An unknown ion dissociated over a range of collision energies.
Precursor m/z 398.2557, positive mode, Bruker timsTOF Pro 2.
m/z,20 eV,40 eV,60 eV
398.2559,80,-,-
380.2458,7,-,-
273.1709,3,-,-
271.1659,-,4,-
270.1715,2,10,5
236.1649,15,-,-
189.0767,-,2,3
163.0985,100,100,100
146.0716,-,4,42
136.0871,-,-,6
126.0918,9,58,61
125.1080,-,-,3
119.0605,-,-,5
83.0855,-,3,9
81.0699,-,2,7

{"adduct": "[M+H]+", "fragments": "270.1715 C15H20N5+, 236.1649 C14H22NO2+, 163.0985 C8H11N4+, 146.0716 C8H8N3+, 126.0918 C7H12NO+", "formula": "C22H31N5O2", "smiles": "Cc1[nH]c2ncnc(NC(=O)C3CCC(NC(=O)CC4CCCC4)CC3)c2c1C", "name": "4-(2-cyclopentylacetamido)-N-{5,6-dimethyl-7H-pyrrolo[2,3-d]pyrimidin-4-yl}cyclohexane-1-carboxamide"}
